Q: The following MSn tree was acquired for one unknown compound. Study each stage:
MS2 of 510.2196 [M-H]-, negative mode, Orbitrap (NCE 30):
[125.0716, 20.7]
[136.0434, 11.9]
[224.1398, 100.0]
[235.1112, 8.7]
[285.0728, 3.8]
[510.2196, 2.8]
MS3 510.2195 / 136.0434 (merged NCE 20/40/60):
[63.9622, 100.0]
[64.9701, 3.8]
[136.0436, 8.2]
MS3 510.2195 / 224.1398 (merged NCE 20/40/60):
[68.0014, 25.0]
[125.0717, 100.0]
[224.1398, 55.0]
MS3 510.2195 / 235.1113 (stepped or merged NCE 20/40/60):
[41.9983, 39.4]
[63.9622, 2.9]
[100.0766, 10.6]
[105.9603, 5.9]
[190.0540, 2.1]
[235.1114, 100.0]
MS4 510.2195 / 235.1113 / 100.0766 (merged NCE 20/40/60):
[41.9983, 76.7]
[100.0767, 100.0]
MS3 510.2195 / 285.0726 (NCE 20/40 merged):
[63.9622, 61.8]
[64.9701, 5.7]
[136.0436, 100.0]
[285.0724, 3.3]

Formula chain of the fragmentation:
C23H36N5O4S2-, minus C19H26N4O2S gives C4H10NO2S-
C23H36N5O4S2-, minus C12H18N2O2S2 gives C11H18N3O2-
C23H36N5O4S2-, minus C11H19N3O2 gives C12H17N2O2S2-
Formula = C23H37N5O4S2
Smiles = CCNCCS(=O)(=O)NCC1(c2ccccc2)SC(NC(=O)C(C)(C)C)=NN1C(=O)C(C)(C)C
Name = Litronesib
